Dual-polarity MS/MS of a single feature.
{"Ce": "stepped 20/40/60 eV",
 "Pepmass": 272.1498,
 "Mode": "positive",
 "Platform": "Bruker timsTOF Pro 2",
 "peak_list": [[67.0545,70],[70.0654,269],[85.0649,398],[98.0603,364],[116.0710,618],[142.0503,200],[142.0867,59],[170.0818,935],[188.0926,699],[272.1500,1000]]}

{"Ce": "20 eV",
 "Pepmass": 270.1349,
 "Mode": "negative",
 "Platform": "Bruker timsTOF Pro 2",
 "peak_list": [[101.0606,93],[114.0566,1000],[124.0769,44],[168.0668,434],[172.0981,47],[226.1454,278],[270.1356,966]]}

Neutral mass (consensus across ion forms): 271.1425 from 272.1498 as [M+H]+; 271.1422 from 270.1349 as [M-H]-
formula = C13H21NO5
fragments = from the [M+H]+ precursor, 188.0926 C8H14NO4+, 170.0818 C8H12NO3+, 116.0710 C5H10NO2+, 98.0603 C5H8NO+, 85.0649 C5H9O+
smiles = C(COCC1CCCO1)C(=O)N1CCC(C(=O)O)C1
